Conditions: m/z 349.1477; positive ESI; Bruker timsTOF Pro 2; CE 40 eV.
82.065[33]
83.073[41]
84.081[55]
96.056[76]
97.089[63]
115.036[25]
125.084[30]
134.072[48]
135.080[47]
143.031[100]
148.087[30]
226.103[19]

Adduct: [M+H]+
Formula: C17H18F2N4O2
Precursor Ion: C17H19F2N4O2+
Fragments: 148.087 C8H10N3+, 143.031 C7H5F2O+, 134.072 C7H8N3+, 97.089 C6H11N+, 96.056 C4H6N3+, 84.081 C5H10N+, 83.073 C5H9N+, 82.065 C5H8N+
Smiles: N(c1cccnn1)C1CCN(C(=O)COc2ccc(F)cc2F)CC1
Name: 2-(2,4-difluorophenoxy)-1-{4-[(pyridazin-3-yl)amino]piperidin-1-yl}ethan-1-one
